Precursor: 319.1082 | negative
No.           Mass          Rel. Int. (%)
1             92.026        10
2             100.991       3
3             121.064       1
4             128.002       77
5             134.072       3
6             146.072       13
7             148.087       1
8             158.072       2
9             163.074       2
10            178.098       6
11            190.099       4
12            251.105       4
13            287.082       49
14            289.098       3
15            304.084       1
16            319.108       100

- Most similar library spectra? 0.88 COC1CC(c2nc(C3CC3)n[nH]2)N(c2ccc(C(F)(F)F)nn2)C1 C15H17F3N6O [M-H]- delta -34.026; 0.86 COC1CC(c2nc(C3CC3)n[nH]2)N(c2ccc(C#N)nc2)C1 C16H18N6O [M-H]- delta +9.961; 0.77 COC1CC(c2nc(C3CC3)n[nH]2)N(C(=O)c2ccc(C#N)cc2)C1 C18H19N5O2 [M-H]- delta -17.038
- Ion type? [M-H]-
- Which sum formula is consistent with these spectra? C14H17ClN6O
- Neutral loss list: CH4O (methanol) to 287.082
- What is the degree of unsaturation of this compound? 9
- What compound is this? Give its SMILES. COC1CC(c2nc(C3CC3)n[nH]2)N(c2ncc(Cl)cn2)C1
- Instrument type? Bruker timsTOF Pro 2
- CE: 20/40/60 eV combined
- Collision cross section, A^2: 179.8
